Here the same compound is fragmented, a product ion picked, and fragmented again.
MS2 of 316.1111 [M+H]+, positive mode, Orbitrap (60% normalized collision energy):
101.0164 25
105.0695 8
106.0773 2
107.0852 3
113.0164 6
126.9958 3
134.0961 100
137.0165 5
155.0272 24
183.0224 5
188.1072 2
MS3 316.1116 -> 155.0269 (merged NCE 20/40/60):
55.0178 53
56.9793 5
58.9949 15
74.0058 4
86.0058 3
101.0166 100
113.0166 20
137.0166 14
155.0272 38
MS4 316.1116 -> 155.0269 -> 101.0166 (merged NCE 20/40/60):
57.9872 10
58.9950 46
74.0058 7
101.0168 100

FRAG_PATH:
C16H18N3O2S+ -(C10H11NO)-> C6H7N2OS+ -(C3H2O)-> C3H5N2S+
- What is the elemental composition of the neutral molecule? C16H17N3O2S
- Structure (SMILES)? Cc1ccc(N2CC(C(=O)Nc3nccs3)CC2=O)c(C)c1
